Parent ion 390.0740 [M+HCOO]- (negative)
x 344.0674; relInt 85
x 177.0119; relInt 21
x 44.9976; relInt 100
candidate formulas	C14H14F3N3O2S (-0.2 ppm), C12H25ClNO2PS2 (+1.5 ppm), C10H17ClF5NO4 (-2.4 ppm); 49 CHNOPSFCl formulas within 5 ppm
formula	C14H14F3N3O2S
smiles	CC(Cn1nc(-c2cccs2)ccc1=O)C(=O)NCC(F)(F)F
instrument	Orbitrap ID-X
collision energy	15% (normalized)
